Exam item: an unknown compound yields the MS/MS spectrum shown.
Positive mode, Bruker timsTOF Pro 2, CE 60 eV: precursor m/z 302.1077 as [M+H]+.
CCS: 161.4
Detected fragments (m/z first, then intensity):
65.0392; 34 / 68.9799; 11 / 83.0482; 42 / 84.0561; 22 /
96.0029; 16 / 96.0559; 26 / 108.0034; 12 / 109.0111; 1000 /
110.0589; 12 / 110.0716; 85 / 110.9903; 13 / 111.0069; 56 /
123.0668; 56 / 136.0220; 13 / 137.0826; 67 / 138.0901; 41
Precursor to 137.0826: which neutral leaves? C8H7NOS. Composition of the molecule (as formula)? C14H15N5OS. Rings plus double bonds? 10. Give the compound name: 4-({3-methyl-5H,6H,7H,8H-[1,2,4]triazolo[4,3-a]pyrazin-7-yl}methyl)-2-(thiophen-2-yl)-1,3-oxazole. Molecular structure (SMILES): n1nc(C)n2c1CN(Cc1coc(-c3cccs3)n1)CC2.
